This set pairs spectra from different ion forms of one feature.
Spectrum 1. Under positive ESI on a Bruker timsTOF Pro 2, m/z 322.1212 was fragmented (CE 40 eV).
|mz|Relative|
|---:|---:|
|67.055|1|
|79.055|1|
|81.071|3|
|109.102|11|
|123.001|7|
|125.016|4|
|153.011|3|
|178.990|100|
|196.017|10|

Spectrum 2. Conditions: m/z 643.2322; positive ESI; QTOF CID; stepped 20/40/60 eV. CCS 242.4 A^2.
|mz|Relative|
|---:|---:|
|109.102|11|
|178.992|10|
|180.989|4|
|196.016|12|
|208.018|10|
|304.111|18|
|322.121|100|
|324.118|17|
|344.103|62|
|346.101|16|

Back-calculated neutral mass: 321.1139 from 322.1212 as [M+H]+; 321.1125 from 643.2322 as [2M+H]+.
Q: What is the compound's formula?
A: C17H20ClNO3
Q: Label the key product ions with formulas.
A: from the [2M+H]+ precursor, 322.121 C17H21ClNO3+; 304.111 C17H19ClNO2+; 196.016 C9H7ClNO2+; 109.102 C8H13+
Q: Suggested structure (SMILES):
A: O=C(NCC1CCCC(CO)C1)c1cc2cc(Cl)ccc2o1
